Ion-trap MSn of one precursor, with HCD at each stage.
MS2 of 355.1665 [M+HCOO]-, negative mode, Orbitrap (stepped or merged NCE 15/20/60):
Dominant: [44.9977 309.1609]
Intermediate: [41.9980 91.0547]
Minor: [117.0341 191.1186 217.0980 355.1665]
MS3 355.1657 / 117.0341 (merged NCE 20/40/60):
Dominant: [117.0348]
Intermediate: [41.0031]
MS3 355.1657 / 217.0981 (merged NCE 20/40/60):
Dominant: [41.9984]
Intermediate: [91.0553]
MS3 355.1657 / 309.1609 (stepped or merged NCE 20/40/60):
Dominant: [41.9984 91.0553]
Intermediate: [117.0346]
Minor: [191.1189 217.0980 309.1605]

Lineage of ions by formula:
C20H23N2O4-, minus C12H18N2O3 gives C8H5O-
C20H23N2O4-, minus C8H10O2 gives C12H13N2O2-
C20H23N2O4-, minus CH2O2 gives C19H21N2O2-
Give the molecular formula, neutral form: C19H22N2O2. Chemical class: Benzenoids > Benzene and substituted derivatives. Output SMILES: O=C(Cc1ccccc1)NCCCNC(=O)Cc1ccccc1. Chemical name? N,N'-propane-1,3-diylbis(2-phenylacetamide).
